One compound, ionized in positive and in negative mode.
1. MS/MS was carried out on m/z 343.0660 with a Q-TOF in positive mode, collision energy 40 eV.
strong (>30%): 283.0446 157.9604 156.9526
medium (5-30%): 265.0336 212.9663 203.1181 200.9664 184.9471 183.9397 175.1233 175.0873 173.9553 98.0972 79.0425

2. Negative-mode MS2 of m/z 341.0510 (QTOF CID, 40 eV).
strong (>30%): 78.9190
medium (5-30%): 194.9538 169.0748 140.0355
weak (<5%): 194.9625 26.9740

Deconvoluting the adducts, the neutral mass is 342.0587 from 343.0660 as [M+H]+, 342.0583 from 341.0510 as [M-H]-.
- Suggest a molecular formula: C14H19BrN2O3
- Main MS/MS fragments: from the [M-H]- precursor, 78.9190 Br-
- 2D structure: CCC(CC)C(NC(=O)c1ccncc1Br)C(=O)OC
